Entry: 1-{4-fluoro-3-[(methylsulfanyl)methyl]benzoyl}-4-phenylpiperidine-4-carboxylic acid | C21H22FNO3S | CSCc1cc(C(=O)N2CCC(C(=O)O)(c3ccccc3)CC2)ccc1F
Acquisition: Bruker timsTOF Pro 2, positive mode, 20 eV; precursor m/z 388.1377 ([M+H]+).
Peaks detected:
- abundant (over 30%): 183.028 [C9H8FOS+]	342.133 [C20H21FNOS+]	388.138 [C21H23FNO3S+]
- less abundant (5 to 30%): 137.040 [C8H6FO+]	160.113 [C11H14N+]	340.135 [C20H19FNO3+]
- low abundance (up to 5%): 158.097 [C11H12N+]	188.107 [C12H14NO+]	294.129 [C19H17FNO+]
CCS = 195.2
